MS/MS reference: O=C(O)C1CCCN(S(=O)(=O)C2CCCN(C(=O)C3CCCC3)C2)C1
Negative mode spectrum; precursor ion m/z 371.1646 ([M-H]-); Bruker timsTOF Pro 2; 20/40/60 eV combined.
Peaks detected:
128.071[0.15] (C6H10NO2-)
148.044[0.36] (C5H10NO2S-)
231.117[0.06] (C10H19N2O2S-)
242.086[0.19] (C11H16NO3S-)
327.175[0.50] (C16H27N2O3S-)
371.165[1.00] (C17H27N2O5S-)
Collision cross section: 181.8
